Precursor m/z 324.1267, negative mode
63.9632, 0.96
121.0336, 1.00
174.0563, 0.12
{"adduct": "[M-H]-", "candidate_formulas": "C9H18ClF2N9 (-0.6 ppm), C19H20ClN3 (-1.8 ppm), C16H23NO4S (-2.5 ppm), C19H19NO4 (+7.9 ppm), C9H17F2N7O4 (+9.1 ppm); 38 CHNOPSFCl formulas within 10 ppm", "formula": "C16H23NO4S", "precursor_ion": "C16H22NO4S-", "fragments": "174.0563 C10H8NO2-; 121.0336 C4H9O2S-; 63.9632 O2S-", "smiles": "O=S(=O)(CCC(=O)NC1CCOc2ccccc21)CC(C)C", "instrument": "Bruker timsTOF Pro 2", "collision_energy": "40 eV", "ccs": "174.6"}
